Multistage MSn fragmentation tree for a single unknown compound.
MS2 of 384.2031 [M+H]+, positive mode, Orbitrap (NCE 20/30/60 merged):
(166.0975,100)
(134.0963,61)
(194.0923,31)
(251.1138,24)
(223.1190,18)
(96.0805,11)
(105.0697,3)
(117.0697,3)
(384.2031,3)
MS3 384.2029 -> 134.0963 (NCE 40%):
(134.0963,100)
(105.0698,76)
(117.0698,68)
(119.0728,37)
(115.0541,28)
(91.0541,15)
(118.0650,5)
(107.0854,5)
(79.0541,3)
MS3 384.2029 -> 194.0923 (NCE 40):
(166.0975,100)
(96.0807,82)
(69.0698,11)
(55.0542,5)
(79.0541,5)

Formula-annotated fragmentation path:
C20H26N5O3+ -(C11H14N4O3)-> C9H12N+
C20H26N5O3+ -(C11H14N2O)-> C9H12N3O2+
Formula: C20H25N5O3
Smiles: C(NC(=O)Cn1nc2n(c1=O)CCCCC2)C(=O)N1CCc2ccccc2C1
